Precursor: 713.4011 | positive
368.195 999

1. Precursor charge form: [2M+Na]+
2. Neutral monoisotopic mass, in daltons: 345.2052
3. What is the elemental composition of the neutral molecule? C19H27N3O3
4. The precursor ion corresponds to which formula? C38H54N6NaO6+
5. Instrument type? Bruker timsTOF Pro 2
6. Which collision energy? 40 eV
7. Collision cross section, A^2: 273.3
